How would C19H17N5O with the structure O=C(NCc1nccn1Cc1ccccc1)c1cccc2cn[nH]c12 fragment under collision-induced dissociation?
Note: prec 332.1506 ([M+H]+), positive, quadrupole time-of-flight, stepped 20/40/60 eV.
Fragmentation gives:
m/z	90.035	91.056	117.046	145.041	159.092	171.093	235.088	252.114	332.151
int	7	73	10	33	5	33	13	2	100
ion	-	C7H7+	C7H5N2+	C8H5N2O+	C10H11N2+	C11H11N2+	-	-	C19H18N5O+
